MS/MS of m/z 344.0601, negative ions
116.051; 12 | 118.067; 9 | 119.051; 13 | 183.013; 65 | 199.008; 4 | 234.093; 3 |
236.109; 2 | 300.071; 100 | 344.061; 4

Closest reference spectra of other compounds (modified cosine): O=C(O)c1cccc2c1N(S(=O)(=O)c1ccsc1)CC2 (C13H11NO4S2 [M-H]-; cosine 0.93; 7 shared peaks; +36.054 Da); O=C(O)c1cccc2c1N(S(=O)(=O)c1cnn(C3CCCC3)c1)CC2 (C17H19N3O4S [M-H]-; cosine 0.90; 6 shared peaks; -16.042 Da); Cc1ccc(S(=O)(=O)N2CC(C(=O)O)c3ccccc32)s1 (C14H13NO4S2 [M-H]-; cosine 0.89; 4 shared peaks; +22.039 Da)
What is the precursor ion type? [M-H]-
Exact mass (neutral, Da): 345.0671
What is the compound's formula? C17H15NO5S
Label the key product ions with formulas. 300.071 C16H14NO3S-; 183.013 C8H7O3S-; 119.051 C8H7O-; 118.067 C8H8N-; 116.051 C8H6N-
From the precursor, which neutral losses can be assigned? CO2 (carbon dioxide) to 300.071
Write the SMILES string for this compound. O=C(O)c1cccc2c1N(S(=O)(=O)c1ccc3c(c1)CCO3)CC2
Instrument: Bruker timsTOF Pro 2
Which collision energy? 20/40/60 eV combined
Collision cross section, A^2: 171.6
